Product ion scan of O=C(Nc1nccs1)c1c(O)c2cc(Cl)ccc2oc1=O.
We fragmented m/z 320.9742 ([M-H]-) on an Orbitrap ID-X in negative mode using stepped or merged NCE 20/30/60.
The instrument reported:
# m/e | rel. int. [%] | Ion
320.9732 | 31 | C13H6ClN2O4S-
218.9957 | 3 | 
194.9845 | 100 | C9H4ClO3-
150.9948 | 44 | C8H4ClO-
99.0016 | 10 | C3H3N2S-
65.0139 | 2 | 
